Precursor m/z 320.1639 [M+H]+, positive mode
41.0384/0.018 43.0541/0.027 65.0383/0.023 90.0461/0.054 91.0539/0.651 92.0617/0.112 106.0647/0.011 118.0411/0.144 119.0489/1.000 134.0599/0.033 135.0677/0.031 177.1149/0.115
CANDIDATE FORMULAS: C21H21NO2 (-1.9 ppm), C16H21F4NO (+2.2 ppm), C14H21N7S (-4.0 ppm); 16 CHNOPSFCl formulas within 5 ppm
FORMULA: C21H21NO2
PRECURSOR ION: C21H22NO2+
FRAGMENTS: 119.0489 C8H7O+; 118.0411 C8H6O+; 91.0539 C7H7+
DIAGNOSTIC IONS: 91.0539 = benzyl/tropylium
SMILES: CCCNC(=O)c1cccc(COc2ccc3ccccc3c2)c1
INSTRUMENT: Orbitrap ID-X
COLLISION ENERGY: NCE 60%
